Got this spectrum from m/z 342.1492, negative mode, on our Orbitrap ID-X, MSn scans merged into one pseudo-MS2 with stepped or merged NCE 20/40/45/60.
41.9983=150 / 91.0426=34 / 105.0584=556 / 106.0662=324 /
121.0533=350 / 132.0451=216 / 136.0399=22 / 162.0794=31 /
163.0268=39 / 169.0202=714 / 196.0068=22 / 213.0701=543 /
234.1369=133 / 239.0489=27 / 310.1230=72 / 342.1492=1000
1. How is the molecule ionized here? [M-H]-
2. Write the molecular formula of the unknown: C15H25N3O4S
3. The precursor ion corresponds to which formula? C15H24N3O4S-
4. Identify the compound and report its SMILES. COCCCN(C)C(=O)Nc1ccc(S(=O)(=O)N(C)C)c(C)c1
